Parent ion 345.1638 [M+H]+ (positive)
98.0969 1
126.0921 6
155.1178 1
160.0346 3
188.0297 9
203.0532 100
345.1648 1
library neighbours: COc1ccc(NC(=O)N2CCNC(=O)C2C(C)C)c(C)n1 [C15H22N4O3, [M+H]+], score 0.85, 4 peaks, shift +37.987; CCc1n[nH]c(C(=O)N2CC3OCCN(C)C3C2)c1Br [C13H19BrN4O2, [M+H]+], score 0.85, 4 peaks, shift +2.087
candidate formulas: C19H24N2O2S (+2.0 ppm), C16H28N2O2S2 (-7.8 ppm), C19H21FN2O3 (+8.4 ppm); 64 CHNOPSFCl formulas within 10 ppm
formula: C19H24N2O2S
precursor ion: C19H25N2O2S+
fragments: 203.0532 C12H11OS+, 188.0297 C11H8OS+, 160.0346 C10H8S+, 126.0921 C7H12NO+
smiles: COc1ccc(-c2ccc(CNC(=O)C3CCN(C)CC3)s2)cc1
instrument: Bruker timsTOF Pro 2
collision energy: 40 eV
ccs: 191.3
